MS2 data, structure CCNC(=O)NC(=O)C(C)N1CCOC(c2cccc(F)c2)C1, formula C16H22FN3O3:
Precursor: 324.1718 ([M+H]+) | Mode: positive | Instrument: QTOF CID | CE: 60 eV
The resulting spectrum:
Large, > 30 %: 150.072 [C9H9FN+] / 146.043 / 148.057 [C9H7FN+] / 109.045 [C7H6F+] / 135.049 [C8H6FN+]
Medium, 5–30 %: 133.046 [C9H6F+] / 103.055 [C8H7+] / 147.061 [C10H8F+] / 123.061 [C8H8F+] / 127.055 [C7H8FO+] / 164.088 [C10H11FN+] / 162.072 [C10H9FN+] / 121.045 [C8H6F+] / 126.035 / 101.039 [C8H5+] / 130.065 [C9H8N+] / 115.055 / 135.062 [C9H8F+] / 138.072 [C8H9FN+] / 77.039 [C6H5+]
Collision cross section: 179.5
